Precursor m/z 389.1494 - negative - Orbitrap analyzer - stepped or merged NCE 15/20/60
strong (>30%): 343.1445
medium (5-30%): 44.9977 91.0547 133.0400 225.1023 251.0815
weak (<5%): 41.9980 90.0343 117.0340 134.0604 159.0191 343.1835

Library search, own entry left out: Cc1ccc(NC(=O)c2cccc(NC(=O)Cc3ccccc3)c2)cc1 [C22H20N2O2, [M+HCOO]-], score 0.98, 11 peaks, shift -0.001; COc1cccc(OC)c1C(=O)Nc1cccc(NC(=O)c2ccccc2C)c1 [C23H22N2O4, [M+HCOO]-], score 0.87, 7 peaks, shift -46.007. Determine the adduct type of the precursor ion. [M+HCOO]-. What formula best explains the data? C22H20N2O2. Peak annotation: 343.1445 C22H19N2O2-, 251.0815 C15H11N2O2-, 225.1023 C14H13N2O-, 159.0191 C8H3N2O2-, 133.0400 C7H5N2O-, 117.0340 C8H5O-, 91.0547 C7H7-, 41.9980 CNO-. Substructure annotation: amide; benzene ring. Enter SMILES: Cc1ccccc1C(=O)Nc1cccc(NC(=O)Cc2ccccc2)c1.
